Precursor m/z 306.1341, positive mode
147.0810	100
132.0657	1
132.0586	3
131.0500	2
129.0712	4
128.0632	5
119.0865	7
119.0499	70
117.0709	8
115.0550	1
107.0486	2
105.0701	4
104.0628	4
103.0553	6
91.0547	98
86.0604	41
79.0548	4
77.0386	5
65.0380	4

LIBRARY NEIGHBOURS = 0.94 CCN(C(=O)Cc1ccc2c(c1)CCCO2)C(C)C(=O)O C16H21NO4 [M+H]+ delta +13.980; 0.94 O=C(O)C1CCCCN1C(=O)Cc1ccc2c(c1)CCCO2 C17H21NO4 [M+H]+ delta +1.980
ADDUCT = [M+H]+
FORMULA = C16H19NO5
FRAGMENTS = 147.0810 C10H11O+; 119.0499 C8H7O+; 117.0709 C9H9+; 91.0547 C7H7+; 86.0604 C4H8NO+
DIAGNOSTIC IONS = 91.0547 = benzyl/tropylium; 77.0386 = phenyl
SMILES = O=C(O)C1COCCN1C(=O)Cc1ccc2c(c1)CCCO2
INSTRUMENT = Bruker timsTOF Pro 2
COLLISION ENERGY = 60 eV
CCS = 172.4
